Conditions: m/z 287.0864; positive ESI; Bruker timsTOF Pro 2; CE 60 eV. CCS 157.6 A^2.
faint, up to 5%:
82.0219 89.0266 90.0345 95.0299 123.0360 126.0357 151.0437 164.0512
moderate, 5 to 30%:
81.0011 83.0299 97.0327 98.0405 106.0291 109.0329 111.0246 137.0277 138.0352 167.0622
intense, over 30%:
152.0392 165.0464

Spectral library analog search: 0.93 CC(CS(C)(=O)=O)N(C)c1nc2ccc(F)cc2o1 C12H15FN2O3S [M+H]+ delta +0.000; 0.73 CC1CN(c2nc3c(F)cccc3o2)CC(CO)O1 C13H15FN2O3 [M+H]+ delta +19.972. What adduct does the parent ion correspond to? [M+H]+. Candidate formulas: C12H15FN2O3S (+1.3 ppm), C11H17ClF2O4 (+2.7 ppm), C7H16ClFN6OS (+4.3 ppm), C17H12F2O2 (-4.9 ppm), C8H15FN2O8 (-7.4 ppm); 45 CHNOPSFCl formulas within 10 ppm. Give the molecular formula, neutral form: C12H15FN2O3S. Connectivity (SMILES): CC(CS(C)(=O)=O)N(C)c1nc2c(F)cccc2o1.
